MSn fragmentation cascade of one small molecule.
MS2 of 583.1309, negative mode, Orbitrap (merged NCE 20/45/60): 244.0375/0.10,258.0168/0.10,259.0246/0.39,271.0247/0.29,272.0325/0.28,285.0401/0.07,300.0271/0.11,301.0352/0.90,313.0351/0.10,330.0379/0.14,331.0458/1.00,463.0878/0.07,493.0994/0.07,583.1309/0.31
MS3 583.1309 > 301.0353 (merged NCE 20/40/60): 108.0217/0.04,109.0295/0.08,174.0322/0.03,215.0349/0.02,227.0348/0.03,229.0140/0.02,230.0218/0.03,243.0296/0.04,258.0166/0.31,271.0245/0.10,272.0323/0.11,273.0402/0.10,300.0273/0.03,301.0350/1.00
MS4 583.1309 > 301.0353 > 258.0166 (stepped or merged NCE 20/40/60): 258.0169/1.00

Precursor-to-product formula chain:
C25H27O16- -(C10H18O9)-> C15H9O7- -(C2H3O)-> C13H6O6-
ADDUCT	[M-H]-
FORMULA	C25H28O16
SMILES	O=c1c2cc(OC3OC(CO)C(O)C(O)C3O)c(O)cc2oc2cc(O)c(C3OC(CO)C(O)C(O)C3O)c(O)c12
NAME	Neomangiferin
MAIN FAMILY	Gentianaceae
